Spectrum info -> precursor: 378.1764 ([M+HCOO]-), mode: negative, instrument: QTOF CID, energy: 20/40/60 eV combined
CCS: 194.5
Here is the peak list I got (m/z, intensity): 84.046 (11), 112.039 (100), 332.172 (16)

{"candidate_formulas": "C16H26ClF2N3 (-0.4 ppm), C14H22F3N5O (+1.7 ppm), C16H28FNO3S (+2.4 ppm), C17H21F2N5 (+5.1 ppm), C16H23N5O3 (-5.7 ppm); 24 CHNOPSFCl formulas within 10 ppm", "formula": "C16H23N5O3", "precursor_ion": "C17H24N5O5-", "smiles": "CNC(=O)C1CC(=O)N(C2CN(c3nccc(OC(C)C)n3)C2)C1"}
